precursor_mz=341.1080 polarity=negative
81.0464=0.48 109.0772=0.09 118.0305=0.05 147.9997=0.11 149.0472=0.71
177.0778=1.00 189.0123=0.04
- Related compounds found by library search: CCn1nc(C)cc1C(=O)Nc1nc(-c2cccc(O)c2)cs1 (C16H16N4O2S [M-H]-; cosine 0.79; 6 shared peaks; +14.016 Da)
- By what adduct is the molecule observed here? [M-H]-
- Monoisotopic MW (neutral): 342.1150
- What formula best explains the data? C17H18N4O2S
- Ion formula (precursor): C17H17N4O2S-
- Rings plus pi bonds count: 11
- functional_groups: amide, methoxy, benzene ring, pyrazole, thiazole
- Structure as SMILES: CCn1nc(C)cc1C(=O)Nc1nc(-c2ccc(OC)cc2)cs1
- Instrument: Bruker timsTOF Pro 2
- Collision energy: 60 eV
- CCS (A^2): 190.1
